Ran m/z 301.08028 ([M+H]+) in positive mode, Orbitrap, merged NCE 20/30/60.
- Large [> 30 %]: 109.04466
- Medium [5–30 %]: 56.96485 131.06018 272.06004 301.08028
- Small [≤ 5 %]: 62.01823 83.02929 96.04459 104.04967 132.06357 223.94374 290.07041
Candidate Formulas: C16H13FN2OS (-0.9 ppm), C11H13F5N2S (+3.5 ppm), C13H14F2N2O2S (-4.7 ppm); 28 CHNOPSFCl formulas within 5 ppm
Formula: C16H13FN2OS
Precursor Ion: C16H14FN2OS+
Diagnostic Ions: 109.04466 = fluorobenzyl
Rdbe: 11
Smiles: c1(=O)c2ccccc2nc(SCc2ccccc2F)n1C
